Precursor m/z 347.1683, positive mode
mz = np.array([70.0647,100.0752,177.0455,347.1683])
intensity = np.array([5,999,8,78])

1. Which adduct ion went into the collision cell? [M+H]+
2. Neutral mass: 346.1617
3. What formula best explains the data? C15H21F3N4O2
4. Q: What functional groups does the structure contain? amide, tertiary amine, piperidine, morpholine, pyrazole, trifluoromethyl
5. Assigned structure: O=C(CN1CCOCC1)N1CCC(n2ccc(C(F)(F)F)n2)CC1
6. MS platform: Orbitrap ID-X
7. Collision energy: NCE 30%
